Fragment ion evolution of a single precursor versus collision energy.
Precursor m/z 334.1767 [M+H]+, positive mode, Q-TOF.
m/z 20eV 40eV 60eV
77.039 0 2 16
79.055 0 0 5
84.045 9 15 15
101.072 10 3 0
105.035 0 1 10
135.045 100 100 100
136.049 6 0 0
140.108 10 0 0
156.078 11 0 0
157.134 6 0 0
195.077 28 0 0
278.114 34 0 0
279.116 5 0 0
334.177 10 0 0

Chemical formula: C17H23N3O4. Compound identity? 1-[(1,3-dioxaindan-5-yl)methyl]-3-(1-tert-butyl-5-oxopyrrolidin-3-yl)urea. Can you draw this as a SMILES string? CC(C)(C)N1CC(NC(=O)NCc2ccc3c(c2)OCO3)CC1=O.
